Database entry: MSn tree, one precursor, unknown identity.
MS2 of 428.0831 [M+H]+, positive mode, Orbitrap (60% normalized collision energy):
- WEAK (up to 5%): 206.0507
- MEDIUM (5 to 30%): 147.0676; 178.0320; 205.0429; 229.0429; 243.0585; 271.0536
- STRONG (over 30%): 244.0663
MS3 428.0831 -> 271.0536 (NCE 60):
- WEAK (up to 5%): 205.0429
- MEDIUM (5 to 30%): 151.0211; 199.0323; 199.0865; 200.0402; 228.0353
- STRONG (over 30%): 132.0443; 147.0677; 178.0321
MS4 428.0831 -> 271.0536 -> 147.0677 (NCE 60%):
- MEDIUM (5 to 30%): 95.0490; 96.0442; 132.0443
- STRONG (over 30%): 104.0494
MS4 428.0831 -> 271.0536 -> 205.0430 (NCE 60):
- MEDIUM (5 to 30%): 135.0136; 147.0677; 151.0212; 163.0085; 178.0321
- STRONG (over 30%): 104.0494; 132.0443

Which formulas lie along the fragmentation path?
C21H19ClN3O3S+ -(C7H8ClNO)-> C14H11N2O2S+ -(C5H2NOS)-> C9H9NO+
FORMULA	C21H18ClN3O3S
SMILES	O=C(Cc1csc2nc(-c3ccc(OC)cc3)cn12)Nc1ccc(OC)c(Cl)c1
